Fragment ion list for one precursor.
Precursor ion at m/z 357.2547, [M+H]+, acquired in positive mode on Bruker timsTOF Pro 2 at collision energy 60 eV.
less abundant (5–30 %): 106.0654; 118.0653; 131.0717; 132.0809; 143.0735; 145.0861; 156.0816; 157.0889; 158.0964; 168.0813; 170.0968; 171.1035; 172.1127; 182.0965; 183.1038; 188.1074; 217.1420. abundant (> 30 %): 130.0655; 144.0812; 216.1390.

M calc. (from [M+H]+): 357.2547 - 1.0073 = 356.2474 Da
Mass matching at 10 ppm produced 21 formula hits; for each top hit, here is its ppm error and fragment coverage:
C13H34FN6O2P +2.6 ppm, 58%
C22H32N2O2 +2.9 ppm, 91%
C12H30F2N8O2 +4.1 ppm, 32%
C17H33ClN6 +5.3 ppm, 31%
C17H30F2N6 -7.2 ppm, 20%
Preferred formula C22H32N2O2 -- +2.9 ppm, RDBE 8, strongest fragment support.
Interpretation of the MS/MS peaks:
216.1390 C14H18NO+, loss of C8H15NO
172.1127 C12H14N+, loss of C10H19NO2
170.0968 C12H12N+, loss of C10H21NO2
158.0964 C11H12N+, loss of C11H21NO2
157.0889 C11H11N+, loss of C11H22NO2
156.0816 C11H10N+, loss of C11H23NO2
144.0812 C10H10N+, loss of C12H23NO2
143.0735 C10H9N+, loss of C12H24NO2
130.0655 C9H8N+, loss of C13H25NO2
Rough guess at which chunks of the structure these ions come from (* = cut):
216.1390 *C(C)N1CC2(CCOCC2)c2ccccc21
Verdict: CC1CCC(NC(=O)C(C)N2CC3(CCOCC3)c3ccccc32)CC1 (formula C22H32N2O2).
